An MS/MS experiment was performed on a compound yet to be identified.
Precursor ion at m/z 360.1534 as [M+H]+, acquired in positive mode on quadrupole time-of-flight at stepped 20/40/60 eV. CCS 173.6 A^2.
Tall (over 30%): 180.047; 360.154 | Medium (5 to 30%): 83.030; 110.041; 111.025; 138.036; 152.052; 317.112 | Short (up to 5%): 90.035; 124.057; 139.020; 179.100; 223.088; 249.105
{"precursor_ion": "C16H21F3N3O3+", "fragments": "317.112 C14H16F3N2O3+; 110.041 C3H6F2NO+; 83.030 C2H5F2O+", "formula": "C16H20F3N3O3", "rdbe": "7", "smiles": "c1cc(F)c(C(=O)N2CCN(CC(F)(F)CO)CC2)cc1NC(C)=O", "name": "N-{3-[4-(2,2-difluoro-3-hydroxypropyl)piperazine-1-carbonyl]-4-fluorophenyl}acetamide"}
